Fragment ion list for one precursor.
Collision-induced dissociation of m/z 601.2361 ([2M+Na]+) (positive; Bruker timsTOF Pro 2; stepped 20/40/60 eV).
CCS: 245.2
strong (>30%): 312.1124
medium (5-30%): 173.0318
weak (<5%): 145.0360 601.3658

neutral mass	289.1227
fragments	312.1124 C15H16FN3NaO2+; 173.0318 C7H6N2NaO2+
formula	C15H16FN3O2
groups	amide, benzene ring, aryl fluoride
smiles	c1(C)nc(C(=O)N(C)Cc2ccccc2F)c(=O)[nH]c1C
